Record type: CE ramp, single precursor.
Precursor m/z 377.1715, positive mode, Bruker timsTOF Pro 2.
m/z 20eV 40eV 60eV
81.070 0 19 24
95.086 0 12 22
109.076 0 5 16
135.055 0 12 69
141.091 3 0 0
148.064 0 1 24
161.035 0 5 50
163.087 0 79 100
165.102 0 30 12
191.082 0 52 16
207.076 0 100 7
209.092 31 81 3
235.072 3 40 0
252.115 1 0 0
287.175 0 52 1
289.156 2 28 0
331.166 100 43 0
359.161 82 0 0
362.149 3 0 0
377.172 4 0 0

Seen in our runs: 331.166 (C18H23N2O4+) tops the low-energy scan, 163.087 (C9H11N2O+) tops the high-energy scan.
- So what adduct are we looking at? [M+H]+
- Which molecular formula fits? C19H24N2O6
- Top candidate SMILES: COc1cc(NC(=O)CC2(C(=O)O)CCCCC2)ccc1N1CCOC1=O
- Annotated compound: 1-({[3-methoxy-4-(2-oxo-1,3-oxazolidin-3-yl)phenyl]carbamoyl}methyl)cyclohexane-1-carboxylic acid
